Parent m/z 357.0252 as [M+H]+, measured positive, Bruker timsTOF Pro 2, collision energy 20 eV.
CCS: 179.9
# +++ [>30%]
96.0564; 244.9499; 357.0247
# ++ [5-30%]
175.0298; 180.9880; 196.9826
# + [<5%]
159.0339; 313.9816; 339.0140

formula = C13H13ClN4O2S2
smiles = Cc1sc2ccc(Cl)cc2c1S(=O)(=O)NC(C)c1nc[nH]n1
